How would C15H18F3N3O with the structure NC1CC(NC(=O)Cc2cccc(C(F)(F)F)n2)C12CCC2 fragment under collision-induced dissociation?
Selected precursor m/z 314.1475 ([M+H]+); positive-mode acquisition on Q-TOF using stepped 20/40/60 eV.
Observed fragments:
• 77.039 | 9
• 91.055 | 10
• 93.071 | 12
• 110.041 | 8
• 110.097 | 44 [C7H12N+]
• 127.124 | 9 [C7H15N2+]
• 140.031 | 12
• 160.038 | 66 [C7H5F3N+]
• 188.033 | 40 [C8H5F3NO+]
• 296.138 | 12 [C15H17F3N3+]
• 297.124 | 12 [C15H16F3N2O+]
• 314.148 | 100 [C15H19F3N3O+]
